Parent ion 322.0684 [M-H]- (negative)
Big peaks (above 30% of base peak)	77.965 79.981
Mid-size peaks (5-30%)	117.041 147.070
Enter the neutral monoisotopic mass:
323.0751
Possible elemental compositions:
C11H15F2N3O4S (+1.7 ppm), C11H18ClF4NOS (+7.1 ppm), C13H22ClNO2S2 (-7.3 ppm), C10H17N3O7S (-9.4 ppm); 76 CHNOPSFCl formulas within 10 ppm
Composition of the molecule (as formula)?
C11H15F2N3O4S
Best-matching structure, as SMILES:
Cc1oc(C(=O)NC2CNCCC2(F)F)cc1S(N)(=O)=O
Instrument:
Bruker timsTOF Pro 2
Collision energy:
60 eV
CCS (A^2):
177.8
